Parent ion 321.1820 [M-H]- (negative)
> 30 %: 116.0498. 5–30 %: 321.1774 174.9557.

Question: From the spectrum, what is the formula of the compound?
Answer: C17H26N2O4
Question: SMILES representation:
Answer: c12ccccc1ccn2CC(O)CN(CCO)CC(O)COC
Question: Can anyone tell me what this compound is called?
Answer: 1-[(2-HYDROXY-3-METHOXYPROPYL)(2-HYDROXYETHYL)AMINO]-3-(1H-INDOL-1-YL)PROPAN-2-OL
Question: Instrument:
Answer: Orbitrap ID-X
Question: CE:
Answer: NCE 20
